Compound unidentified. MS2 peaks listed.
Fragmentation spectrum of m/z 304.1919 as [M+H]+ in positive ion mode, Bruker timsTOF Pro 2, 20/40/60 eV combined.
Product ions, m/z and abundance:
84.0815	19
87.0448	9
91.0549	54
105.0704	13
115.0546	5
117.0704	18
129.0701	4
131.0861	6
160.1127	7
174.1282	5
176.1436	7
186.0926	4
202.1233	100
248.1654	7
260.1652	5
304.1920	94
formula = C18H25NO3
smiles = CC1(c2ccccc2)CCCN(C(=O)CC2OCCCO2)C1
